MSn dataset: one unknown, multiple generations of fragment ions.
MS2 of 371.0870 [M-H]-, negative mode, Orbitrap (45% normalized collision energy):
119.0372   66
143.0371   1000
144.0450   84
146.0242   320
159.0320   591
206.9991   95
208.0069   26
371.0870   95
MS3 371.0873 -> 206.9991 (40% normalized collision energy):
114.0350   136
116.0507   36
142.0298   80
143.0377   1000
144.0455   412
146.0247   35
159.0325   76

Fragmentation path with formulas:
C19H16FN2O3S- -(C10H11FN)-> C9H5NO3S-
Anyone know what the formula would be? C19H17FN2O3S. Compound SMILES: Cc1cc(F)cc2c1CN(S(=O)(=O)c1ccc3[nH]c(=O)ccc3c1)CC2.
